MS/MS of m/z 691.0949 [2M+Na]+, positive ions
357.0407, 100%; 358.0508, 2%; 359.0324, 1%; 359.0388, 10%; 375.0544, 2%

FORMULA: C16H12ClFN2O3
INSTRUMENT: Bruker timsTOF Pro 2
COLLISION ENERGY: 20 eV
CCS: 290.9
